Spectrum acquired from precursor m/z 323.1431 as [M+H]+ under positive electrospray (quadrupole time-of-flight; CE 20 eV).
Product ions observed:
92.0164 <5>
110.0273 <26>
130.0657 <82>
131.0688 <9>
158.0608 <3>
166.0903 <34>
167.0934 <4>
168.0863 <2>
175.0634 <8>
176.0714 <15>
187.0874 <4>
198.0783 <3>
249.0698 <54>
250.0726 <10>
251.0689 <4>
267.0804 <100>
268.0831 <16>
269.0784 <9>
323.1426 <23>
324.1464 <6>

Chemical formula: C16H22N2O3S. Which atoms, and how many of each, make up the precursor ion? C16H23N2O3S+. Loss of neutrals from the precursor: C4H8 (butene) to 267.0804. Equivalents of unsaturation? 7. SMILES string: C(C)(C)(C)S(=O)(=O)CCNC(=O)Cc1c[nH]c2ccccc12.
